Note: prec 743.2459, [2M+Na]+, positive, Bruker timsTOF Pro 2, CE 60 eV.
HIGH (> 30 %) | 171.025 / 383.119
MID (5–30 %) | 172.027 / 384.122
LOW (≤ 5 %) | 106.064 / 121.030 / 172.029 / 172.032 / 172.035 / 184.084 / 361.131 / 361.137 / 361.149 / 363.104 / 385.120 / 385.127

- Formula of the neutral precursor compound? C19H18F2N2O3
- Functional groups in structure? amide, lactam, benzene ring
- Report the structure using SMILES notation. CN(C(=O)c1ccc(OC(F)F)cc1)C1CCN(c2ccccc2)C1=O
- Common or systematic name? 4-(difluoromethoxy)-N-methyl-N-(2-oxo-1-phenylpyrrolidin-3-yl)benzamide
